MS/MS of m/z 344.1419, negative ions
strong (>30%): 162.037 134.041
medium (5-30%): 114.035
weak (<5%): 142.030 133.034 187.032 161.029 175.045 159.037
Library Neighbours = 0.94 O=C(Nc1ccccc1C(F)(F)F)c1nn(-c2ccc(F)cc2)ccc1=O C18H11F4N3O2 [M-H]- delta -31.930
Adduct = [M-H]-
Neutral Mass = 345.1489
Formula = C18H20FN3O3
Smiles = C1CCNC(=O)CCN(C(=O)c2cc3cc(F)ccc3nc2O)CC1
Instrument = Bruker timsTOF Pro 2
Collision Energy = 60 eV
Ccs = 178.5
